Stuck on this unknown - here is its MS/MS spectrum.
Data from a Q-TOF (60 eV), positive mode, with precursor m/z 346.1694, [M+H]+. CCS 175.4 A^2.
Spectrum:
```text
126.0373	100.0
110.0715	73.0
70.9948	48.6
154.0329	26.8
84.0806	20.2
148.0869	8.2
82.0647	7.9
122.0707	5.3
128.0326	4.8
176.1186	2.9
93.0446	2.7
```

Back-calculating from [M+H]+, 346.1694 - 1.0073 yields a neutral mass of 345.1621 Da.
Of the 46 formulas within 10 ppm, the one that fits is C17H23N5OS (-0.6 ppm, RDBE 9).
Explained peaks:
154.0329 C7H8NOS+, loss of C10H16N4
148.0869 C8H10N3+, loss of C9H14N2OS
126.0373 C6H8NS+, loss of C11H16N4O
110.0715 C5H8N3+, loss of C12H16N2OS
84.0806 C5H10N+, loss of C12H14N4OS; tetrahydropyridinium (piperidine type)
Rough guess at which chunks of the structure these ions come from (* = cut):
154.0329 *C(=O)Cc1csc(CC)n1
126.0373 *Cc1csc(CC)n1
110.0715 *Nc1ccc(C)nn1
84.0806 *C1CCN(*)CC1
Here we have 2-(2-ethyl-1,3-thiazol-4-yl)-1-{4-[(6-methylpyridazin-3-yl)amino]piperidin-1-yl}ethan-1-one, C17H23N5OS, whose SMILES is CCc1nc(CC(=O)N2CCC(Nc3ccc(C)nn3)CC2)cs1.
